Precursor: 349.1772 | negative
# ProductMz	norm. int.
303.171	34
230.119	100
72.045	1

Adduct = [M+HCOO]-
Formula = C17H24N2O3
Fragments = 303.171 C17H23N2O3-, 230.119 C14H16NO2-
Groups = amide, alcohol, benzene ring, piperidine
Name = 2-[1-(2,5-dimethylbenzoyl)-3-hydroxypiperidin-3-yl]-N-methylacetamide
Smiles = CNC(=O)CC1(O)CCCN(C(=O)c2cc(C)ccc2C)C1
Instrument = Bruker timsTOF Pro 2
Collision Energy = 20 eV
Ccs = 181.8
